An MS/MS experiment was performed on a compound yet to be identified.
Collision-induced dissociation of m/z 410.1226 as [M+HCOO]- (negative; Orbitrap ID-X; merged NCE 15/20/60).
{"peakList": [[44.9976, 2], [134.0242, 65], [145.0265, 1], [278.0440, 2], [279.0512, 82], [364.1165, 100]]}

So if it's [M+HCOO]-, the molecule itself is 410.1226 - 44.9982 = 365.1244 Da.
Mass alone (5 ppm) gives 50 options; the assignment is C19H18F3NO3, error +1.4 ppm, RDBE 10.
Explained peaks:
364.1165 C19H17F3NO3-, loss of formic acid from the adduct (CH2O2)
279.0512 C14H8F3NO2-, loss of C6H11O3
134.0242 C7H4NO2-, loss of C13H15F3O3
Putative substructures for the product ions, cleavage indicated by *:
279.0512 *Oc1ccc(NC(=O)c2cccc(C(F)(F)F)c2)cc1
134.0242 *Oc1ccc(NC(*)=O)cc1
Structure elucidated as c1cc(OCC2CCCO2)ccc1NC(=O)c1cccc(C(F)(F)F)c1; its formula is C19H18F3NO3.
Stereochemistry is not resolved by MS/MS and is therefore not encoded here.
